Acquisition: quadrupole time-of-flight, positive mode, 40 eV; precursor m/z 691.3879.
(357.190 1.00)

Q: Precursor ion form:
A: [2M+Na]+
Q: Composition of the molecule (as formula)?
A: C17H26N4O3
Q: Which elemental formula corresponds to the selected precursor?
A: C34H52N8NaO6+
Q: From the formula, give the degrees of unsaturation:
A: 7
